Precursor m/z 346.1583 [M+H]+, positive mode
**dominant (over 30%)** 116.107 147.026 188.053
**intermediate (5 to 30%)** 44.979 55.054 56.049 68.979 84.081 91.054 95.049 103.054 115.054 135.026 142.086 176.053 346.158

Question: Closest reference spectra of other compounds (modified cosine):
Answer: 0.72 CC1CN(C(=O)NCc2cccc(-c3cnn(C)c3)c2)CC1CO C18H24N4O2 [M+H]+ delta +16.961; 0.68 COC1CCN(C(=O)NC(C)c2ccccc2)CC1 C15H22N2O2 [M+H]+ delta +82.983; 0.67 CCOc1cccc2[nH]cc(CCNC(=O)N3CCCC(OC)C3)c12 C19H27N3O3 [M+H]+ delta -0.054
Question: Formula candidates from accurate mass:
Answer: C18H23N3O2S (-0.2 ppm), C16H17F2N7 (-0.9 ppm), C16H25FNO4P (+1.4 ppm); 29 CHNOPSFCl formulas within 5 ppm
Question: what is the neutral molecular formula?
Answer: C18H23N3O2S
Question: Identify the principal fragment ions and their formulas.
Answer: 188.053 C11H10NS+, 176.053 C10H10NS+, 142.086 C7H12NO2+, 116.107 C6H14NO+, 84.081 C5H10N+
Question: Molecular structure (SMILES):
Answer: COCC1CCN(C(=O)NCc2ccc(-c3csc(C)n3)cc2)C1
Question: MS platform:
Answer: Orbitrap ID-X, MSn scans merged into one pseudo-MS2
Question: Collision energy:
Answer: NCE 20/30/40/60 merged
